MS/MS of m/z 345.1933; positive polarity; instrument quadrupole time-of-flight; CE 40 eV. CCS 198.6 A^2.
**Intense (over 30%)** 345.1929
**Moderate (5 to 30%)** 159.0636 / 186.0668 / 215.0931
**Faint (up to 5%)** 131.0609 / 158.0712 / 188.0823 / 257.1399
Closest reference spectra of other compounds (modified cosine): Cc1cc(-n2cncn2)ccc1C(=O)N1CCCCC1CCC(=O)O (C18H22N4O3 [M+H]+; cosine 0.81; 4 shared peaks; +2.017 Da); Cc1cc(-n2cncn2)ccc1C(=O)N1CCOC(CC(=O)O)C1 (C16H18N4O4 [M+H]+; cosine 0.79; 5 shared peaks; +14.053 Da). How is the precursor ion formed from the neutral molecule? [M+H]+. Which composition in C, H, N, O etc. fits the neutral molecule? C18H24N4O3. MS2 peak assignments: 257.1399 C14H17N4O+; 215.0931 C11H11N4O+; 186.0668 C10H8N3O+; 158.0712 C9H8N3+. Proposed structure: CC1(C)CN(C(=O)c2ccc(-n3cncn3)c(C)c2)CC(COC)O1.
